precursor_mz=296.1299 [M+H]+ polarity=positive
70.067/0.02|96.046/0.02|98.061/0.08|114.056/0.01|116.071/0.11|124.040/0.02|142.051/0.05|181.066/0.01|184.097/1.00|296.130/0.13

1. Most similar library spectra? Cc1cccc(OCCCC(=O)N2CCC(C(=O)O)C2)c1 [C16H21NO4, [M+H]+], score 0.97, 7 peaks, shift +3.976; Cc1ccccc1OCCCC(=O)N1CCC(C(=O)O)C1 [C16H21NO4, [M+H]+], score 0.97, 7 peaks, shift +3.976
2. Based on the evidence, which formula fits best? C15H18FNO4
3. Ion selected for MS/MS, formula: C15H19FNO4+
4. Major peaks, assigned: 116.071 C5H10NO2+; 98.061 C5H8NO+
5. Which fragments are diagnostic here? 70.067 = pyrrolinium (proline/pyrrolidine immonium)
6. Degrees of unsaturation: 7
7. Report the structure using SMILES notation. O=C(O)C1CCN(C(=O)CCCOc2cccc(F)c2)C1
8. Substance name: 1-[4-(3-fluorophenoxy)butanoyl]pyrrolidine-3-carboxylic acid
9. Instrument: Bruker timsTOF Pro 2
10. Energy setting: 20/40/60 eV combined
11. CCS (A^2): 170.0
